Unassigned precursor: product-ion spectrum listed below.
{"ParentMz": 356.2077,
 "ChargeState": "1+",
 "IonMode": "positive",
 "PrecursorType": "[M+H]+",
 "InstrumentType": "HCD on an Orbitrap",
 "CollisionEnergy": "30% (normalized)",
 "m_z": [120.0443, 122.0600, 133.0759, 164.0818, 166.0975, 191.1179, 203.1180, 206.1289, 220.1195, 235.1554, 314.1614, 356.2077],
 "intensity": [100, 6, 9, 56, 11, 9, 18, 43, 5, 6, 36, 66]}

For [M+H]+ the neutral molecule weighs 356.2077 - 1.0073 = 355.2004.
Within 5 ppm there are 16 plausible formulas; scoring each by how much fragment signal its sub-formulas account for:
C19H25N5O2 -1.1 ppm, 100%
C14H26ClN9 +1.3 ppm, 100%
C13H31Cl2N7 -3.9 ppm, 97%
C16H26FN5O3 -4.3 ppm, 88%
Equally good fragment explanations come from C19H25N5O2 and C14H26ClN9. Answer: C19H25N5O2, with -1.1 ppm error and RDBE 10.
So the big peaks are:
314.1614 C16H20N5O2+, loss of propene (C3H6)
206.1289 C11H16N3O+, loss of C8H10N2O
203.1180 C12H15N2O+, loss of C7H11N3O
191.1179 C11H15N2O+, loss of C8H11N3O
166.0975 C8H12N3O+, loss of C11H14N2O
164.0818 C8H10N3O+, loss of C11H16N2O
133.0759 C8H9N2+, loss of C11H17N3O2
122.0600 C7H8NO+, loss of C12H18N4O
120.0443 C7H6NO+, loss of C12H20N4O
Product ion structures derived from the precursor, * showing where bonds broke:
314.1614 *Oc1nccnc1N1CCC(N(C)C(=O)c2ccc(C)nc2)C1
206.1289 *C1CCN(c2nccnc2OCCC)C1
203.1180 *CCC(C*)N(C)C(=O)c1ccc(C)nc1
122.0600 *C(=O)c1ccc(C)nc1
Verdict: N,6-DIMETHYL-N-[1-(3-PROPOXYPYRAZIN-2-YL)PYRROLIDIN-3-YL]PYRIDINE-3-CARBOXAMIDE, formula C19H25N5O2, SMILES CCCOc1nccnc1N1CCC(N(C)C(=O)c2ccc(C)nc2)C1.
